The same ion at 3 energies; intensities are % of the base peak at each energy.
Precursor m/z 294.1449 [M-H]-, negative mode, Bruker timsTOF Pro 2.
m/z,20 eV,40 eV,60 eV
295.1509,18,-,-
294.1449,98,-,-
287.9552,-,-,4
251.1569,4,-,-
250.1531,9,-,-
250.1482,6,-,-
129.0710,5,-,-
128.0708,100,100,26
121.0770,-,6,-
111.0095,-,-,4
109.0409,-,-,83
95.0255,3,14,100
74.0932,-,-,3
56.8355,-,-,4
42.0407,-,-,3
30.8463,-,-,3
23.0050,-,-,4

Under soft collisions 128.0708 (C6H10NO2-) leads; under hard collisions 95.0255 (C4H3N2O-) leads.
{"fragments": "128.0708 C6H10NO2-, 109.0409 C5H5N2O-, 95.0255 C4H3N2O-", "formula": "C14H21N3O4", "smiles": "CC(C)c1noc(CCC(=O)N2CCCC(C(=O)O)C2)n1", "name": "1-{3-[3-(propan-2-yl)-1,2,4-oxadiazol-5-yl]propanoyl}piperidine-3-carboxylic acid"}
